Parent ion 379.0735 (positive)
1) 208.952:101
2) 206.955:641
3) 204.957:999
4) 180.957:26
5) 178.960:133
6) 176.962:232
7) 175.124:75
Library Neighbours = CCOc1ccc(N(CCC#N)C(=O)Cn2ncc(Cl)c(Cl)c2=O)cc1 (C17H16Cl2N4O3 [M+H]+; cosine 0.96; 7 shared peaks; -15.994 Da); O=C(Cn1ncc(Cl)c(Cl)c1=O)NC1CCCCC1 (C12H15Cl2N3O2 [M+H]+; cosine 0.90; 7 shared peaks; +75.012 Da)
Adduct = [M+H]+
Candidate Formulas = C26H9F3 (+1.6 ppm), C17H16Cl2N4O2 (+3.2 ppm), C20H14N2O4S (-3.2 ppm); 183 CHNOPSFCl formulas within 10 ppm
Formula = C17H16Cl2N4O2
Fragments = 204.957 C6H3Cl2N2O2+; 176.962 C5H3Cl2N2O+; 175.124 C11H15N2+
Smiles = Cc1ccc(N(CCC#N)C(=O)Cn2ncc(Cl)c(Cl)c2=O)cc1C
Instrument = Bruker timsTOF Pro 2
Collision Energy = 20 eV
Ccs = 182.2
